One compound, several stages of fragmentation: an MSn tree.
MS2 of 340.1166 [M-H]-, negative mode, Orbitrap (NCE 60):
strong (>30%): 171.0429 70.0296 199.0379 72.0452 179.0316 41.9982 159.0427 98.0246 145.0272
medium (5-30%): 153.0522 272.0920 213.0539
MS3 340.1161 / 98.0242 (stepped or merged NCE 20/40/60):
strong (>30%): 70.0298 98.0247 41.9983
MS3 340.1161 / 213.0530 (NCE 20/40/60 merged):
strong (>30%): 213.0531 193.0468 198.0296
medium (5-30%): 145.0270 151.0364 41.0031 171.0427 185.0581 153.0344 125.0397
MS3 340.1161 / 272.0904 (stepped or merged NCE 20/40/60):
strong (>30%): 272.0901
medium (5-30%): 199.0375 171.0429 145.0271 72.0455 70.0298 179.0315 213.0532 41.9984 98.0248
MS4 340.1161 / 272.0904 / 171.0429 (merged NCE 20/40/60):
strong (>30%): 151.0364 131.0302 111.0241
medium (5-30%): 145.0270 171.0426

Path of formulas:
C17H17F3NO3-, minus C13H13F3O gives C4H4NO2-
C17H17F3NO3-, minus C6H9NO2 gives C11H8F3O-
C17H17F3NO3-, minus C4H4O gives C13H13F3NO2-, minus C4H7NO2 gives C9H6F3-
1. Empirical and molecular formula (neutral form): C17H18F3NO3
2. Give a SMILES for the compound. CC(O)(CNC(=O)CCc1ccc(C(F)(F)F)cc1)c1ccco1
